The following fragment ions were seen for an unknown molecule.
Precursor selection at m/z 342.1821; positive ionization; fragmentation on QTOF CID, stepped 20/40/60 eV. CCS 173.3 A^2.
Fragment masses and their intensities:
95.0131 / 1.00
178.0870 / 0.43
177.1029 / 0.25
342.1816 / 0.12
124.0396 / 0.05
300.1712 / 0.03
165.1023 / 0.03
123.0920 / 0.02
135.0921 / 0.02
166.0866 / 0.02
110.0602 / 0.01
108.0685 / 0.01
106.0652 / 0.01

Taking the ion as [M+H]+, the neutral mass is 342.1821 - 1.0073 = 341.1748 Da.
Entry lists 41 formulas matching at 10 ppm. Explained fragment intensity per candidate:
C16H24FN3O4 -0.8 ppm, 100%
C19H23N3O3 +2.6 ppm, 100%
C14H24ClN7O +5.1 ppm, 100%
Coverage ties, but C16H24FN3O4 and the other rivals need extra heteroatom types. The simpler C19H23N3O3 is right (+2.6 ppm; RDBE 10).
My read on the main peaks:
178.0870 C10H12NO2+, loss of C9H12N2O
177.1029 C10H13N2O+, loss of C9H11NO2
124.0396 C6H6NO2+, loss of C13H18N2O
95.0131 C5H3O2+, loss of C14H21N3O
Likely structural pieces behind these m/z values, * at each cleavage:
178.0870 *C1CCN(C(=O)c2ccoc2)CC1
177.1029 *C(*)Nc1ccc(C)c(NC(C)=O)c1
95.0131 *C(=O)c1ccoc1
ID: C1CN(C(=O)c2ccoc2)CCC1Nc1ccc(C)c(NC(C)=O)c1  FORMULA: C19H23N3O3
